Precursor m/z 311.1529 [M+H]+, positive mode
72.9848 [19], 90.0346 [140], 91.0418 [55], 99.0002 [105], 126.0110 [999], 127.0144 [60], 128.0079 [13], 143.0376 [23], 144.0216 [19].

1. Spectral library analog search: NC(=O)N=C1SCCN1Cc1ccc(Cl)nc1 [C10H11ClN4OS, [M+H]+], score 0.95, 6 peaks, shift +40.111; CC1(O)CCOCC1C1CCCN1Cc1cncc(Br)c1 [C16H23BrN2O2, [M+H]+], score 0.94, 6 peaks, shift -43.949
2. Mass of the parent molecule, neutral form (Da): 310.1448
3. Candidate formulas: C12H24FN2O4P (-0.5 ppm), C16H23ClN2O2 (+2.6 ppm), C11H21ClF2N6 (-9.0 ppm); 30 CHNOPSFCl formulas within 10 ppm
4. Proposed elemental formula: C16H23ClN2O2
5. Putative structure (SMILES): CCC(OC1CCCCC1)C(=O)NCc1ccc(Cl)cn1
6. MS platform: Bruker timsTOF Pro 2
7. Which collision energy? 60 eV
8. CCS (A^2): 179.4
